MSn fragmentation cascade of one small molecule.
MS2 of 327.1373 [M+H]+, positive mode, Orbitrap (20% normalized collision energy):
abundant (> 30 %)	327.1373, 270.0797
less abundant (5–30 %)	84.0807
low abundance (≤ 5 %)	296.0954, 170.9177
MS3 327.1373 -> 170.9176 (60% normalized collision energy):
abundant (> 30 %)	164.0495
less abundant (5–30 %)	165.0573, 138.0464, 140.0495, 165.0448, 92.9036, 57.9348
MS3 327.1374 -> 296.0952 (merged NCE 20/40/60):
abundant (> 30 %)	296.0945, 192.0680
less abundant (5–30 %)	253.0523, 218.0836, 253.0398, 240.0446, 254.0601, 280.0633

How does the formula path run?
C18H20ClN4+ -(CH5N)-> C17H15ClN3+
1. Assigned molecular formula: C18H19ClN4
2. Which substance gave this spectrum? clozapine
3. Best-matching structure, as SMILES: CN1CCN(C2=Nc3cc(Cl)ccc3Nc3ccccc32)CC1
